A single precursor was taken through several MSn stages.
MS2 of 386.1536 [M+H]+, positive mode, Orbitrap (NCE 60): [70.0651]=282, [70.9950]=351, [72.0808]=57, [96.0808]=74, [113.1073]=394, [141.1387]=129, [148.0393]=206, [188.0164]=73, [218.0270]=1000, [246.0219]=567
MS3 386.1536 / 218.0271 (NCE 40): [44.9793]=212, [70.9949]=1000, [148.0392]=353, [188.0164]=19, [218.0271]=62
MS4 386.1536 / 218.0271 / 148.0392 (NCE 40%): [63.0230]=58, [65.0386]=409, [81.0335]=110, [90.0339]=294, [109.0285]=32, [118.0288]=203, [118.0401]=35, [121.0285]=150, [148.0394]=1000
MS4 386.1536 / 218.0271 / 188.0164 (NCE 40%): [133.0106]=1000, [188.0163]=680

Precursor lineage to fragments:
C20H24N3O3S+, minus C9H16N2O gives C11H8NO2S+, minus CH2O gives C10H6NOS+
{"formula": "C20H23N3O3S", "smiles": "O=C(Cc1csc(-c2ccc3c(c2)OCO3)n1)N1CCC(N2CCCC2)C1"}
